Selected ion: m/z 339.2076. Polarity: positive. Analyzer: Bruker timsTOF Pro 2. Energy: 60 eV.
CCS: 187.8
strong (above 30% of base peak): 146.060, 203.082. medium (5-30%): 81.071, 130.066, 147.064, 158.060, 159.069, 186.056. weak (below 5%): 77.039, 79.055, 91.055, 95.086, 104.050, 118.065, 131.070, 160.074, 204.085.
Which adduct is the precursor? [M+H]+
What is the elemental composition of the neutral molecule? C21H26N2O2
Structure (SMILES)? CC1(C)C2CCC1(C)C(NC(=O)Cn1ccc(=O)c3ccccc31)C2
State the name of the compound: 2-(4-oxo-1,4-dihydroquinolin-1-yl)-N-{1,7,7-trimethylbicyclo[2.2.1]heptan-2-yl}acetamide
